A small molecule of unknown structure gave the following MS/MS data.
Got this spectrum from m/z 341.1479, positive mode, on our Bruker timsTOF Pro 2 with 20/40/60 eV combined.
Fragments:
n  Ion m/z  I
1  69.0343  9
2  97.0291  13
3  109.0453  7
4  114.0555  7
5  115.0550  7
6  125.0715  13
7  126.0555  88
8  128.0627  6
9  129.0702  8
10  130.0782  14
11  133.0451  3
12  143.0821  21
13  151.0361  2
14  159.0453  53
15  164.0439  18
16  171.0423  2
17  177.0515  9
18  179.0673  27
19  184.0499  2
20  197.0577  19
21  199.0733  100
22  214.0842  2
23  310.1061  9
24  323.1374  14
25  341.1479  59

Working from [M+H]+: M = 341.1479 - 1.0073 = 340.1406 Da.
Candidates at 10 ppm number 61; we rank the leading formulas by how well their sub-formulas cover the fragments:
C17H19F3N2O2 +2.2 ppm, 100%
C15H16N8O2 +2.9 ppm, 96%
C11H21FN4O7 +3.5 ppm, 95%
C12H25FN4O2S2 +1.0 ppm, 83%
C12H25N2O7P +2.0 ppm, 83%
Since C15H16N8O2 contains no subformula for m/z 109.0453, and C17H19F3N2O2 yields C7H6F+, the latter is preferred.
Top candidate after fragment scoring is C17H19F3N2O2 at +2.2 ppm with RDBE 8.
Product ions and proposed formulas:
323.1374 C17H18F3N2O+, loss of water (H2O)
199.0733 C11H10F3+, loss of C6H10N2O2
197.0577 C11H8F3+, loss of C6H12N2O2
143.0821 C6H11N2O2+, loss of C11H9F3
126.0555 C6H8NO2+, loss of C11H12F3N
Pieces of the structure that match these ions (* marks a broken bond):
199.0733 *C1CC(c2ccc(C(F)(F)F)cc2)C1
197.0577 *C1CC(c2ccc(C(F)(F)F)cc2)C1
143.0821 *NC(=O)C1(C(=O)NC)CC1
126.0555 *C(=O)C1(C(=O)NC)CC1
Formula C17H19F3N2O2 - structure CNC(=O)C1(C(=O)NC2CC(c3ccc(C(F)(F)F)cc3)C2)CC1.
Some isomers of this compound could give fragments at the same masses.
